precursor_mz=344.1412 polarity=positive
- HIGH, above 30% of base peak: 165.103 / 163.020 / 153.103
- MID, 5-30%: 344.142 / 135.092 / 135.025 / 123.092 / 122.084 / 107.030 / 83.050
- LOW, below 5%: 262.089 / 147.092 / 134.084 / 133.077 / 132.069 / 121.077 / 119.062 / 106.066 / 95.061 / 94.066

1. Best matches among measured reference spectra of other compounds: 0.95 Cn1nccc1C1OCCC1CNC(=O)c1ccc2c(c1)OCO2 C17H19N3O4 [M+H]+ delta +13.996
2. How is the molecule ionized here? [M+H]+
3. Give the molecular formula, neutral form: C18H18FN3O3
4. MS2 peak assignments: 163.020 C9H4FO2+; 135.025 C8H4FO+; 123.092 C7H11N2+; 122.084 C7H10N2+; 107.030 C7H4F+
5. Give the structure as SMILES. Cn1nccc1C1OCCC1CNC(=O)c1ccc(F)c2occc12
6. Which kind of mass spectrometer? Bruker timsTOF Pro 2
7. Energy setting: 20/40/60 eV combined
8. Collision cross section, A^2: 177.6
